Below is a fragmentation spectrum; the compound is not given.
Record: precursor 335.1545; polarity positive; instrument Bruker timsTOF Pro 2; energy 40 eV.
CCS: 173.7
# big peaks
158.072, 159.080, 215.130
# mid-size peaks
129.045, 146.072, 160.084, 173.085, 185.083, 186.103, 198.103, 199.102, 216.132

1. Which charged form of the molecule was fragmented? [M+H]+
2. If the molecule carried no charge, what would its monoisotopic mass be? 334.1463
3. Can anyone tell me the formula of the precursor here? C16H23N4O2S+
4. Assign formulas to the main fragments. 215.130 C12H15N4+, 198.103 C12H12N3+, 158.072 C9H8N3+
5. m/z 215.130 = C12H15N4+
6. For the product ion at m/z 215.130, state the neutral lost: C4H8O2S
7. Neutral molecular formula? C16H22N4O2S
8. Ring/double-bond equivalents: 8
9. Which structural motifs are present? tertiary amine, aniline nitrogen, benzene ring, pyrimidine
10. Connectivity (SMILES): c1ccc2c(N)nc(CN(C(C)CS(C)(=O)=O)C3CC3)nc2c1
11. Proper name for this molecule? 2-{[cyclopropyl(1-methanesulfonylpropan-2-yl)amino]methyl}quinazolin-4-amine
